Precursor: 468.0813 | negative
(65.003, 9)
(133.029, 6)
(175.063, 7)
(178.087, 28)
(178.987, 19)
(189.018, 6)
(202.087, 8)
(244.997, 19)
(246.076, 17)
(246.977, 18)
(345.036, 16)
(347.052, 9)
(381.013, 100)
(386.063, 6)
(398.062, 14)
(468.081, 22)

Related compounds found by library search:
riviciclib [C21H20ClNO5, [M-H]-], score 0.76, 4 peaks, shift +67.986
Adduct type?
[M-H]-
Monoisotopic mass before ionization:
469.0904
Elemental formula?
C22H19ClF3NO5
Structure, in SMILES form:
CN1CCC(c2c(O)cc(O)c3c(=O)cc(-c4ccc(C(F)(F)F)cc4Cl)oc23)C1CO
Compound:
Voruciclib
MS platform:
Orbitrap ID-X
Collision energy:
NCE 60%
